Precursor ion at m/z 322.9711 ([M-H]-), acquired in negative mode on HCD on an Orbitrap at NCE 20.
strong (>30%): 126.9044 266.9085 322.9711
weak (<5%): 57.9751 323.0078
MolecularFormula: C9H13IN2OS
Which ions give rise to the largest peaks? 266.9085 C5H4IN2OS-; 126.9044 I-
Detected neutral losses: C4H8 (butene) to 266.9085
Groups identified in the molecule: thioether; pyrimidine
What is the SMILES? Ic1c(C)[nH]c(SCCCC)nc1=O
